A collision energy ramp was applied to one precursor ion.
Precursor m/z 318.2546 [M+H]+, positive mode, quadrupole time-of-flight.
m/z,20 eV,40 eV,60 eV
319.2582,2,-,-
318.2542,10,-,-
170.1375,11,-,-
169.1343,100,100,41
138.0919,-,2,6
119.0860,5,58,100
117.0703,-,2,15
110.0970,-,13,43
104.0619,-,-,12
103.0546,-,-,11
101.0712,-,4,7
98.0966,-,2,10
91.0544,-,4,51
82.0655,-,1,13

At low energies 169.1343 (C9H17N2O+) dominates the spectrum; 119.0860 (C9H11+) does so at high energies.
{"formula": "C19H31N3O", "smiles": "CNC(=O)CN1CCC(CN(C)Cc2ccc(C)cc2C)CC1"}
